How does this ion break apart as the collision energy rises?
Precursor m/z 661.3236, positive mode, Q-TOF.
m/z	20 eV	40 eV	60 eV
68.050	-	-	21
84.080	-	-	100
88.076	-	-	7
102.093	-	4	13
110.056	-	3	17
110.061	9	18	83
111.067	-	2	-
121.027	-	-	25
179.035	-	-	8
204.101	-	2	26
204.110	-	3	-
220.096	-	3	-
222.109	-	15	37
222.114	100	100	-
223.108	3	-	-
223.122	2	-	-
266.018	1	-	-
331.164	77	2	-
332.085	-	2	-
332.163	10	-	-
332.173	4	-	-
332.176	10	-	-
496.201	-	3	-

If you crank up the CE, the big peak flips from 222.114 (C12H16NO3+) to 84.080 (C5H10N+).
Question: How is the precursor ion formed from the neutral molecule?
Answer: [2M+H]+
Question: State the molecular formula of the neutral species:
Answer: C18H22N2O4
Question: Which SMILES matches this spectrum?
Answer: Cc1noc(C)c1COc1ccccc1C(=O)N1CCC(C)(O)C1
